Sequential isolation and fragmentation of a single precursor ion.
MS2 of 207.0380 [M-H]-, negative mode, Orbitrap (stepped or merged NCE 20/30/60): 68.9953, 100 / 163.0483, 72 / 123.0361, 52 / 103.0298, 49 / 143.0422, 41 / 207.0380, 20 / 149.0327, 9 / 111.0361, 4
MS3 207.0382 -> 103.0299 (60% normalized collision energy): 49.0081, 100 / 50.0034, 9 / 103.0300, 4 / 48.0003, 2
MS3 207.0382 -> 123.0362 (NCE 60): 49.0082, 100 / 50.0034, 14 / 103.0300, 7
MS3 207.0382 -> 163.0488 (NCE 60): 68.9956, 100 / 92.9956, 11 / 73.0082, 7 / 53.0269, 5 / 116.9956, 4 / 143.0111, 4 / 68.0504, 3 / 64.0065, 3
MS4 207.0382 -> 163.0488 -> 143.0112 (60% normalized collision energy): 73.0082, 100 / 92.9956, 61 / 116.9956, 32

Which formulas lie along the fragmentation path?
C7H6F3N2O2- -(CH3F3O2)-> C6H3N2-
C7H6F3N2O2- -(CH2F2O2)-> C6H4FN2-
C7H6F3N2O2- -(CO2)-> C6H6F3N2-
1. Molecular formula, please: C7H7F3N2O2
2. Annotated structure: OC(=O)Cn1cc(C)c(C(F)(F)F)n1
